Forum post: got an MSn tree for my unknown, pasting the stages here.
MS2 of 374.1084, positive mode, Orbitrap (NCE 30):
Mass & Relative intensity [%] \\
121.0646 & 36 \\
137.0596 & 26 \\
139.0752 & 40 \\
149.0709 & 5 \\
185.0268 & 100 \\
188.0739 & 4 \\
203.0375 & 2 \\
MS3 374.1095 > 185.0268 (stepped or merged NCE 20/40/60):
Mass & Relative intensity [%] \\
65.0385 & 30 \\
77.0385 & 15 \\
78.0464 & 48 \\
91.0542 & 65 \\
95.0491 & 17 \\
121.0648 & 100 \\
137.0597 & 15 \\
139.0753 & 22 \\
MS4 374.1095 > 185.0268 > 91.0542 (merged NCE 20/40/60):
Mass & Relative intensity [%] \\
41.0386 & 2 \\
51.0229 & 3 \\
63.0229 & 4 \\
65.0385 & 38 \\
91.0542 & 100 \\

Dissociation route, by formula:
C16H24NO5S2+ -(C8H15NO2S)-> C8H9O3S+ -(CH2O3S)-> C7H7+
ADDUCT: [M+H]+
FORMULA: C16H23NO5S2
SMILES: COc1ccc(S(=O)(=O)N2CCCC3(CCS(=O)(=O)C3)C2)c(C)c1
